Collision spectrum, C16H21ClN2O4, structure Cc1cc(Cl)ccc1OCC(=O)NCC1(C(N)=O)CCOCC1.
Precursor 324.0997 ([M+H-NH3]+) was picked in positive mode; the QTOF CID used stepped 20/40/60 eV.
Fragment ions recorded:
mass/charge, I(rel) %, ion
97.065, 100, C6H9O+
266.095, 95, C14H17ClNO2+
125.016, 90, C7H6Cl+
155.026, 58, C8H8ClO+
296.106, 42, C15H19ClNO3+
200.048, 16, C9H11ClNO2+
89.040, 14, C7H5+
79.056, 14, C6H7+
77.040, 13, C6H5+
278.096, 12, C15H17ClNO2+
82.066, 11, C5H8N+
127.032, 10, C7H8Cl+
84.081, 8, C5H10N+
69.070, 7, C5H9+
99.000, 7, C5H4Cl+
96.081, 7, C6H10N+
CCS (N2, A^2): 180.3
